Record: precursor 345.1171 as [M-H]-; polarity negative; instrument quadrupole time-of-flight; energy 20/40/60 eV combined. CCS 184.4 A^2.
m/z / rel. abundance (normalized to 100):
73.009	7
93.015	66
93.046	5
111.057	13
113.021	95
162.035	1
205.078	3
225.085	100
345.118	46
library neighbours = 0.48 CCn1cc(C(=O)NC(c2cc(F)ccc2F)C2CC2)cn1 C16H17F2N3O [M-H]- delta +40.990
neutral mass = 346.1241
formula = C17H16F2N4O2
smiles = O=C(Nc1ccncc1)N1CCN(C(=O)c2ccc(F)cc2F)CC1
